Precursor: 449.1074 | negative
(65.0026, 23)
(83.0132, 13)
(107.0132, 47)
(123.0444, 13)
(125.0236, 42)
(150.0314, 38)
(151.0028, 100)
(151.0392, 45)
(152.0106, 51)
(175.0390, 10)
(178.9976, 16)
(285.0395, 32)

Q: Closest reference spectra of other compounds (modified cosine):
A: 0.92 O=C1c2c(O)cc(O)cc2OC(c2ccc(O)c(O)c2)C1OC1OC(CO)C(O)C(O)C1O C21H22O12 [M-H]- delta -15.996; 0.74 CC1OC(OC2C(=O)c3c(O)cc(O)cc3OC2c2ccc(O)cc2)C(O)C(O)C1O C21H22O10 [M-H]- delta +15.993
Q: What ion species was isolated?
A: [M-H]-
Q: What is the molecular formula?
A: C21H22O11
Q: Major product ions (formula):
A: 285.0395 C15H9O6-, 152.0106 C7H4O4-, 151.0392 C8H7O3-, 151.0028 C7H3O4-, 150.0314 C8H6O3-, 125.0236 C6H5O3-, 107.0132 C6H3O2-, 65.0026 C4HO-
Q: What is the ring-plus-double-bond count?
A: 11
Q: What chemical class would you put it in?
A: Phenylpropanoids and polyketides > Flavonoids > Flavonoid glycosides
Q: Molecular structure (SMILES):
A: CC1OC(OC2C(=O)c3c(O)cc(O)cc3OC2c2ccc(O)c(O)c2)C(O)C(O)C1O
Q: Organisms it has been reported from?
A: Smilax glabra, Vitis vinifera, Hypericum perforatum, among others
Q: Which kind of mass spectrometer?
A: Orbitrap ID-X
Q: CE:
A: 60% (normalized)
